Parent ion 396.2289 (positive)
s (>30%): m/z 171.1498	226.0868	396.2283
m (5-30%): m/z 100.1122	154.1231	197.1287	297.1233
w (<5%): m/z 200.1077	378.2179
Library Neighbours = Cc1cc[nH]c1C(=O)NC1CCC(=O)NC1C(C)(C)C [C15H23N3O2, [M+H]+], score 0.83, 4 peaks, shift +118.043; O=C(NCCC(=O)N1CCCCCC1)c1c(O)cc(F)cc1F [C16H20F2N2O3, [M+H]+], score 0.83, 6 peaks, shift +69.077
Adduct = [M+H]+
Neutral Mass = 395.2209
Formula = C23H29N3O3
Rdbe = 11
Groups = amide; methoxy; aniline nitrogen; benzene ring
Smiles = COc1ccc(Nc2ccccc2C(=O)NCCC(=O)N2CCCCCC2)cc1
Instrument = Bruker timsTOF Pro 2
Collision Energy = 20 eV
Ccs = 192.7
